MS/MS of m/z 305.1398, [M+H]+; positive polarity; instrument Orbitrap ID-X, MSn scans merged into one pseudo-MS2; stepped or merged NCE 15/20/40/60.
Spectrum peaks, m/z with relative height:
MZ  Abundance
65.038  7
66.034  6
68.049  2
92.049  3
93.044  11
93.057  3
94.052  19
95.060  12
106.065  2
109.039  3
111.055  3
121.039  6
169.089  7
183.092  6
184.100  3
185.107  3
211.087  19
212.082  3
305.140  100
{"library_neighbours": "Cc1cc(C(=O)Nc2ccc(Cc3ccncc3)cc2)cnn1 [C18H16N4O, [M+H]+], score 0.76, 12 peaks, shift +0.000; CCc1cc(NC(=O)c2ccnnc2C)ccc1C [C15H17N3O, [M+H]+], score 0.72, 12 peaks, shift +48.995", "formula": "C18H16N4O", "fragments": "211.087 C13H11N2O+; 95.060 C5H7N2+; 94.052 C5H6N2+", "smiles": "Cc1nnccc1C(=O)Nc1ccc(Cc2ccncc2)cc1"}
